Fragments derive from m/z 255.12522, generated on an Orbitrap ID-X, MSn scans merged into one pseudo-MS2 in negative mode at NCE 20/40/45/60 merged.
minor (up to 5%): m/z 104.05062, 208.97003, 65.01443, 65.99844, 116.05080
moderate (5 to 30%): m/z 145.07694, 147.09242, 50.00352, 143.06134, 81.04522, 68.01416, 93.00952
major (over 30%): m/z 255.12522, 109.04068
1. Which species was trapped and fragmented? [M-H]-
2. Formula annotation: C14H16N4O
3. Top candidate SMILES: Cc1[nH]ncc1C(=O)N1CCCC1c1cccnc1
